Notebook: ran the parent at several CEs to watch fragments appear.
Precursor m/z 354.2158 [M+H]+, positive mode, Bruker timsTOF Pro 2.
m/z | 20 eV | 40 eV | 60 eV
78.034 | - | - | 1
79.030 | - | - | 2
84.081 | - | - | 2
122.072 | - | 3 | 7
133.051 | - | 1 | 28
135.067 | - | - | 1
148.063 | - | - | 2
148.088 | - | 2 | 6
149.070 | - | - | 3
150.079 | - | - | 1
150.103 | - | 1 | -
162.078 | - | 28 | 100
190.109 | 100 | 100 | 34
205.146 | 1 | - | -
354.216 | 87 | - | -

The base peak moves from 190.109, C9H12N5+, at the lowest energy to 162.078, C7H8N5+, at the highest.
Fragments: 190.109 C9H12N5+, 162.078 C7H8N5+, 133.051 C6H5N4+
Formula: C17H23N9
Name: 1-methyl-N-{3-[4-(pyrimidin-2-yl)piperazin-1-yl]propyl}-1H-pyrazolo[3,4-d]pyrimidin-4-amine
Smiles: Cn1ncc2c(NCCCN3CCN(c4ncccn4)CC3)ncnc21
